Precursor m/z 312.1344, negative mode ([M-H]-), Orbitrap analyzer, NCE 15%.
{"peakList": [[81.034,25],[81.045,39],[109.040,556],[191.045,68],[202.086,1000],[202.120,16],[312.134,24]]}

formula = C17H19N3O3
fragments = 202.086 C12H12NO2-; 191.045 C9H7N2O3-; 109.040 C5H5N2O-
smiles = Cc1ccc(NC(=O)CCC(=O)NN=Cc2ccco2)c(C)c1
